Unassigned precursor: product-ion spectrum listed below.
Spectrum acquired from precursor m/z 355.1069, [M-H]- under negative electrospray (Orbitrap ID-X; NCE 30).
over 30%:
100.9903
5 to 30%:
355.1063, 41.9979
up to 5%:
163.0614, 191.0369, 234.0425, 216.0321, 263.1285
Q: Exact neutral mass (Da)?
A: 356.1152
Q: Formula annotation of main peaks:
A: 163.0614 C7H7N4O-, 100.9903 C3H2ClN2-, 41.9979 CNO-
Q: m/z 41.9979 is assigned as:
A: CNO-
Q: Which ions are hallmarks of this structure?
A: 41.9979 = cyanate
Q: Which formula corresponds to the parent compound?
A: C17H17ClN6O
Q: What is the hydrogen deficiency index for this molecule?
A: 12
Q: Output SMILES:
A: Cc1nn(C)cc1C=NNC(=O)c1ccc(Cn2cc(Cl)cn2)cc1
